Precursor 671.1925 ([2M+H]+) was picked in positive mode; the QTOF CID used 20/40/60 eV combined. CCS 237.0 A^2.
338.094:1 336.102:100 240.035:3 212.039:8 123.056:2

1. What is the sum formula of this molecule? C15H17N3O4S
2. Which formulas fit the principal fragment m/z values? 212.039 C9H10NO3S+
3. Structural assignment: c1(C)cc(C(=O)N2CCOc3ccc(S(C)(=O)=O)cc32)n(C)n1
